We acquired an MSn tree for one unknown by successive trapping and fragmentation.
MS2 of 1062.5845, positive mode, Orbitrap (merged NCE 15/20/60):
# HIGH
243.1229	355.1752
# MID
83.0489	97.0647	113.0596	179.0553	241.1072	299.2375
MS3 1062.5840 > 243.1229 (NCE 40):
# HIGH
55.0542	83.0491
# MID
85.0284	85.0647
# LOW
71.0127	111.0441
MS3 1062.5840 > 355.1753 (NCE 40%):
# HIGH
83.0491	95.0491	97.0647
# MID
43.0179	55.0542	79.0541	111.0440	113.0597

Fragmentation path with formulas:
C52H88NO21+ -(C40H69NO16)-> C12H19O5+
C52H88NO21+ -(C34H61NO14)-> C18H27O7+
Determine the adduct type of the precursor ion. [M+NH4]+. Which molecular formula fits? C52H84O21. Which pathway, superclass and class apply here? Terpenoids > Steroids. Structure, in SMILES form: CC=C(C)C(=O)OC1C(C)OC(OC2C(C)OC(OC3CCC4(C)C(=CCC5C4CCC4(C)C(C(C)OC6OC(COC7OC(CO)C(O)C(O)C7O)C(O)C(O)C6O)CCC54O)C3)CC2OC)C(O)C1OC. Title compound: Hoodigoside O.
